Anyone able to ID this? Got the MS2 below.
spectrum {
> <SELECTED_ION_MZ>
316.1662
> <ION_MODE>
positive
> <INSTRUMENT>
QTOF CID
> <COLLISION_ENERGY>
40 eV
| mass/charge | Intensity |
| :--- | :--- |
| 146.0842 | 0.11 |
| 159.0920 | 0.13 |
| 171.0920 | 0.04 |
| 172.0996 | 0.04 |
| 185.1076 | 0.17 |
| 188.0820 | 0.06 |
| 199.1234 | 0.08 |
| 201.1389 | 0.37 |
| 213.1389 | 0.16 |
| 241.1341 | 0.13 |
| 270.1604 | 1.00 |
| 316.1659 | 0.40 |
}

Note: [M+H]+ assumed; M = 316.1662 - 1.0073 = 315.1589 Da.
At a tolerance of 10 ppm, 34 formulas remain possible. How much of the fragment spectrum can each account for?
C8H23FN7O3P +1.7 ppm, 98%
C17H21N3O3 +2.0 ppm, 100%
C9H25N5O5S +4.1 ppm, 70%
C11H22N7O2P +5.3 ppm, 96%
C12H19F2N7O -9.5 ppm, 88%
The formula C17H21N3O3 best accounts for the observed fragments, at +2.0 ppm and RDBE 9.
Going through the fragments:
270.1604 C16H20N3O+, loss of formic acid (or H2O + CO) (CH2O2)
241.1341 C15H17N2O+, loss of glycine (C2H5NO2)
213.1389 C14H17N2+, loss of C3H5NO3
201.1389 C13H17N2+, loss of C4H5NO3
185.1076 C12H13N2+, loss of C5H9NO3
159.0920 C10H11N2+, loss of C7H11NO3
146.0842 C9H10N2+, loss of C8H12NO3
Portions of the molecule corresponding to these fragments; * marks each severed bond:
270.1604 *CNC(=O)Cn1c(C2CCCCC2)nc2ccccc21
241.1341 *C(=O)Cn1c(C2CCCCC2)nc2ccccc21
213.1389 *Cn1c(C2CCCCC2)nc2ccccc21
201.1389 *n1c(C2CCCCC2)nc2ccccc21
Structure: O=C(O)CNC(=O)Cn1c(C2CCCCC2)nc2ccccc21 (C17H21N3O3).
